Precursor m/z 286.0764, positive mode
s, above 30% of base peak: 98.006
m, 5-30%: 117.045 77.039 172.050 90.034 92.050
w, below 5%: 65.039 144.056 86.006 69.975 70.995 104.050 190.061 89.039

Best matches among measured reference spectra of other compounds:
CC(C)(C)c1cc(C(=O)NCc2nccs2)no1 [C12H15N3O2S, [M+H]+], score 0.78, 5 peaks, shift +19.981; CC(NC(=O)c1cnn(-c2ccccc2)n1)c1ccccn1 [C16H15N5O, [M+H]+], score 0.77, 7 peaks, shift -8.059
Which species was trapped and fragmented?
[M+H]+
Formulas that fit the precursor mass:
C13H11N5OS (+2.4 ppm), C9H11N5O6 (-6.3 ppm), C15H9F2N3O (-7.9 ppm); 34 CHNOPSFCl formulas within 10 ppm
MolecularFormula:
C13H11N5OS
Parent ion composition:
C13H12N5OS+
Compound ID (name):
1-phenyl-N-[(1,3-thiazol-2-yl)methyl]-1H-1,2,4-triazole-3-carboxamide
Translate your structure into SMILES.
C(NC(=O)c1ncn(-c2ccccc2)n1)c1nccs1
Instrument:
Bruker timsTOF Pro 2
Which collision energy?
60 eV
CCS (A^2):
167.4
